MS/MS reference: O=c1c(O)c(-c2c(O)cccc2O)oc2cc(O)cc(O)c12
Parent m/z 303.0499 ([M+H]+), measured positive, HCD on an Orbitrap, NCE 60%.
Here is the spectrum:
57.070 [27]
68.997 [34]
95.013 [55]
137.024 [39]
149.024 [34] (C8H5O3+)
153.019 [100] (C7H5O4+)
179.034 [35] (C9H7O4+)
207.030 [50]
229.051 [27]
